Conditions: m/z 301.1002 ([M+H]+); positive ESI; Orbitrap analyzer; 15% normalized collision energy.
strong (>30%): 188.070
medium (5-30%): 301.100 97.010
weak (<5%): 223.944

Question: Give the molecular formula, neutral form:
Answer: C16H16N2O2S
Question: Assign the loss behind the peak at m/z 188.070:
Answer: C5H7NS
Question: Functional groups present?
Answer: amide; lactam; benzene ring; thiophene
Question: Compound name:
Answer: 1-ETHYL-2-OXO-N-[(THIOPHEN-2-YL)METHYL]-2,3-DIHYDRO-1H-INDOLE-5-CARBOXAMIDE
Question: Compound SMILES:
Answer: CCN1C(=O)Cc2cc(C(=O)NCc3cccs3)ccc21
